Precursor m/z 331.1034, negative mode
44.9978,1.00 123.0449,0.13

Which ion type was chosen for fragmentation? [M+HCOO]-. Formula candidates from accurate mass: C13H18O7 (-0.2 ppm), C12H13F3N4O (+3.7 ppm), C10H19FO8 (-4.2 ppm); 18 CHNOPSFCl formulas within 5 ppm. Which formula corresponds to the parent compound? C13H18O7. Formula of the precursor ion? C14H19O9-. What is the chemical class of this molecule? Carbohydrates and carbohydrate conjugates. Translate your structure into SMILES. c1cc(OC2OC(CO)C(O)C(O)C2O)ccc1CO. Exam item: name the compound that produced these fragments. Gastrodin. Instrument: Orbitrap ID-X. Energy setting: NCE 60%.
